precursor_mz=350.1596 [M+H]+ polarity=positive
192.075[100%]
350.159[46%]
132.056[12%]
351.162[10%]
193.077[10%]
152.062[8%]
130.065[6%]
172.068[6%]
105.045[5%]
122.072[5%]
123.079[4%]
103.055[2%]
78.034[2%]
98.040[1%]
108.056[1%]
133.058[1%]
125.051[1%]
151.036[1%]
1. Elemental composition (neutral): C17H18F3N5
2. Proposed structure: CC(NCc1nnc2n1CCCC2C(F)(F)F)c1ccc(C#N)cc1
3. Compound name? 4-[1-({[8-(trifluoromethyl)-5H,6H,7H,8H-[1,2,4]triazolo[4,3-a]pyridin-3-yl]methyl}amino)ethyl]benzonitrile
4. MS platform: Bruker timsTOF Pro 2
5. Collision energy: stepped 20/40/60 eV
6. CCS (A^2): 171.4
